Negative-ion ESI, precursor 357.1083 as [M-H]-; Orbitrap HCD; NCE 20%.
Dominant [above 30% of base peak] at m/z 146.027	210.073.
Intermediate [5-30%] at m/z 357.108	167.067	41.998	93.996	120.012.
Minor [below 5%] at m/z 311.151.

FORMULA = C16H20F2N2O3S
SMILES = CC1(c2ccc(F)c(F)c2)CC1C(=O)NC1CC(NS(C)(=O)=O)C1
